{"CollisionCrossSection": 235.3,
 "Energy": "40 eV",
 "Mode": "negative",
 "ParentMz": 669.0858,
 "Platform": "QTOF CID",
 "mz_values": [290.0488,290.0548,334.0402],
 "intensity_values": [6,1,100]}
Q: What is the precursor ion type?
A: [2M-H]-
Q: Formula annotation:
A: C15H13NO6S
Q: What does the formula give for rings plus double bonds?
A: 10
Q: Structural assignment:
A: c1c(NS(=O)(=O)c2cccc3c2OCCO3)cccc1C(=O)O
